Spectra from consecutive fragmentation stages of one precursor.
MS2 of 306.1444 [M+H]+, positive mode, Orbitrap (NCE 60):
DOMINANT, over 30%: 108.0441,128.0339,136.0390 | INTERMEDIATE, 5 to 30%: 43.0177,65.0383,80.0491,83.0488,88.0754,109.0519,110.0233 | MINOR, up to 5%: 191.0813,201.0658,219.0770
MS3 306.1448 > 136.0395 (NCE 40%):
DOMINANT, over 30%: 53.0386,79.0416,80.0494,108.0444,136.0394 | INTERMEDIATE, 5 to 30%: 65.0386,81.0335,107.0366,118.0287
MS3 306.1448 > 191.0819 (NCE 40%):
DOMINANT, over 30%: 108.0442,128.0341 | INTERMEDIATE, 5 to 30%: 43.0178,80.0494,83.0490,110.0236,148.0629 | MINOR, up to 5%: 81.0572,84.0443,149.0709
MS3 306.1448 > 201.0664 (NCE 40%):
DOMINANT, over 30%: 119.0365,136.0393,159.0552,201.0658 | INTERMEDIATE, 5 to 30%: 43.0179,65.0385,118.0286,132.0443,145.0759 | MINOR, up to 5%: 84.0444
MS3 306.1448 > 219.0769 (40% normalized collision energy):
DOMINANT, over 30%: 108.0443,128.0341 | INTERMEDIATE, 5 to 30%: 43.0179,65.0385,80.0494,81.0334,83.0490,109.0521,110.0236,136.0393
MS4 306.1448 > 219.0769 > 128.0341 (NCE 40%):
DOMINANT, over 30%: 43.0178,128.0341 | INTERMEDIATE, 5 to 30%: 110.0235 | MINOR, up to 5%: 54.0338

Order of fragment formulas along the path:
C15H20N3O4+ -(C8H14N2O2)-> C7H6NO2+
C15H20N3O4+ -(C5H9NO2)-> C10H11N2O2+
C15H20N3O4+ -(C4H11NO2)-> C11H9N2O2+
C15H20N3O4+ -(C4H9NO)-> C11H11N2O3+
{"formula": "C15H19N3O4", "smiles": "N(CC(c1ccco1)N1CCOCC1)C(=O)c1cc(C)on1"}
